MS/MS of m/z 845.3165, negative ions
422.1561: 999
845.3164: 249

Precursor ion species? [2M-H]-. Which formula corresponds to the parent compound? C23H25N3O3S. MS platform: Bruker timsTOF Pro 2. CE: 20 eV. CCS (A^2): 281.4.
